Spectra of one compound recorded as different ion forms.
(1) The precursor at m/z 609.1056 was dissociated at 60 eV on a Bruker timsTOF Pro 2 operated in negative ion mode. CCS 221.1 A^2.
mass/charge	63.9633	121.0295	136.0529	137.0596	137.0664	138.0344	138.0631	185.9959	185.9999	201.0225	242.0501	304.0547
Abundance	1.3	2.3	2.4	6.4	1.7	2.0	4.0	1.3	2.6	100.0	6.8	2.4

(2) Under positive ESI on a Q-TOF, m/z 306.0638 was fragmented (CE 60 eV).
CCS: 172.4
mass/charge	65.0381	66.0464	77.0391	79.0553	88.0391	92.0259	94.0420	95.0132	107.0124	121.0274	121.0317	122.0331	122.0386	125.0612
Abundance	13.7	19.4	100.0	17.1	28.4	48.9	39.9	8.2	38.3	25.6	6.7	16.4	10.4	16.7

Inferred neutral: 305.0564 from 609.1056 as [2M-H]-, 305.0565 from 306.0638 as [M+H]+
FORMULA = C11H15NO7S
FRAGMENTS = from the [M+H]+ precursor, 121.0274 C7H5O2+, 94.0420 C6H6O+, 92.0259 C6H4O+, 88.0391 C3H6NO2+, 77.0391 C6H5+
SMILES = COc1ccc(S(=O)(=O)NC(CO)C(=O)O)cc1OC
NAME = 2-(3,4-dimethoxybenzenesulfonamido)-3-hydroxypropanoic acid
